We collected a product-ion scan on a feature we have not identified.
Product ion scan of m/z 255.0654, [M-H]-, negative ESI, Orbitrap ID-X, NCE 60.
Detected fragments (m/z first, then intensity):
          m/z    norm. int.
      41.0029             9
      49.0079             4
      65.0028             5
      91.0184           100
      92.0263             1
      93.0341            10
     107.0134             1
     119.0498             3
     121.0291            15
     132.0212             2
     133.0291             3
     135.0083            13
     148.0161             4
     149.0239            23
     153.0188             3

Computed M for [M-H]-: 255.0654 + 1.0073 = 256.0727
Candidates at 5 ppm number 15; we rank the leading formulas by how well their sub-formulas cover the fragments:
C15H12O4 -3.4 ppm, 100%
C9H13N4O3P +0.6 ppm, 98%
C8H9FN6O3 +2.6 ppm, 98%
C15H12O4 was retained as the molecular formula: -3.4 ppm, RDBE 10, best fragment agreement.
Fragment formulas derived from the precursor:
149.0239 C8H5O3-, loss of C7H6O
135.0083 C7H3O3-, loss of C8H8O
121.0291 C7H5O2-, loss of C8H6O2
93.0341 C6H5O-, loss of C9H6O3
91.0184 C6H3O-, loss of C9H8O3
For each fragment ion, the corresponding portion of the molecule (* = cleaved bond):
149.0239 *COc1cc(O)ccc1C(*)=O
135.0083 *Oc1cc(O)ccc1C(*)=O
93.0341 *c1ccc(O)cc1
91.0184 *c1ccc(O)cc1
This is dihydrodaidzein (C15H12O4): O=C1c2ccc(O)cc2OCC1c1ccc(O)cc1
Biosynthetic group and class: Shikimates and Phenylpropanoids; Isoflavonoids; Isoflavanones
